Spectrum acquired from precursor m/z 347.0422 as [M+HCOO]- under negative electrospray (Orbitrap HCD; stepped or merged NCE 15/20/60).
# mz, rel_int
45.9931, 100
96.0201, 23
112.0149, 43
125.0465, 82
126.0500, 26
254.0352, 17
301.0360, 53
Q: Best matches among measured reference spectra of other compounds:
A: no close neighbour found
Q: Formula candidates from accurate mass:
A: C8H7F5N4O3 (+0.5 ppm), C9H11F4N2O3P (-1.1 ppm), C16H14O2S2 (+1.6 ppm), C7H12ClFN4O6 (+3.5 ppm), C7H11F5O7 (+5.0 ppm); 34 CHNOPSFCl formulas within 5 ppm
Q: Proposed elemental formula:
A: C8H7F5N4O3
Q: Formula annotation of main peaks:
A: 301.0360 C8H6F5N4O3-, 125.0465 C4H5N4O-, 112.0149 C3H2N3O2-, 96.0201 C3H2N3O-, 45.9931 NO2-
Q: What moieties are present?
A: amide, nitro, imidazole, trifluoromethyl
Q: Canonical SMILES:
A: n1ccn(CC(=O)NCC(F)(F)C(F)(F)F)c1[N+](=O)[O-]
Q: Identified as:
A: EF-5
